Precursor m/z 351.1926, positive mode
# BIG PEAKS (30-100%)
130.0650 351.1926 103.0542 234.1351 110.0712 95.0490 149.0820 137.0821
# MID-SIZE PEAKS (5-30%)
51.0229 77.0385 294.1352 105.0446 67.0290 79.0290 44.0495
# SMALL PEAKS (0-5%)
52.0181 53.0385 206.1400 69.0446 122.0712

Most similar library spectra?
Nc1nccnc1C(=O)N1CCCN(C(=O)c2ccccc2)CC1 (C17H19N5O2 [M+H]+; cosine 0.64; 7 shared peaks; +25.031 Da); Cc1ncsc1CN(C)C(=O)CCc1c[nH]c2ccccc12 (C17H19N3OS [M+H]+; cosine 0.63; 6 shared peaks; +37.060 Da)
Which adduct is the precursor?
[M+H]+
Formulas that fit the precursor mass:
C19H22N6O (-0.5 ppm), C19H30N2S2 (+0.8 ppm), C16H31FN2OS2 (-2.5 ppm), C8H25ClF2N10O (-4.6 ppm); 21 CHNOPSFCl formulas within 5 ppm
Formula:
C19H22N6O
Assign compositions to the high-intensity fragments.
234.1351 C11H16N5O+, 130.0650 C9H8N+, 110.0712 C5H8N3+
Informative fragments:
77.0385 = phenyl
Detected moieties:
amide, tertiary amine, benzene ring, indole, piperazine, pyrimidine
Connectivity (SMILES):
CN1CCN(c2cc(NC(=O)Cn3ccc4ccccc43)ncn2)CC1
MS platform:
Orbitrap ID-X, MSn scans merged into one pseudo-MS2
CE:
NCE 20/40/45/60 merged
